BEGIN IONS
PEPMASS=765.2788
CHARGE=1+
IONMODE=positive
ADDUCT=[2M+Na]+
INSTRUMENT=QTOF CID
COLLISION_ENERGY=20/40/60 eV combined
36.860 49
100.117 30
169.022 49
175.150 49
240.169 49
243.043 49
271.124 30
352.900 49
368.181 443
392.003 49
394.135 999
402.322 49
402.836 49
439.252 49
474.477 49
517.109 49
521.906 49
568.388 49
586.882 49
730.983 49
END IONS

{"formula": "C17H20F3N3O3", "smiles": "COCC1(C)CCN(C(=O)c2ccc3c(c2)[nH]c(=O)n3CC(F)(F)F)C1"}
